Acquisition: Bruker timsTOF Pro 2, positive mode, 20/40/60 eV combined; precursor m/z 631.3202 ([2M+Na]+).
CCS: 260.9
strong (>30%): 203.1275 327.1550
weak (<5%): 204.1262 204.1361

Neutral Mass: 304.1648
Formula: C14H20N6O2
Groups: tertiary amine, urea, piperazine, imidazole
Name: 4-ethyl-3-(1H-imidazol-2-yl)-N-(5-methyl-1,2-oxazol-3-yl)piperazine-1-carboxamide
Smiles: CCN1CCN(C(=O)Nc2cc(C)on2)CC1c1ncc[nH]1
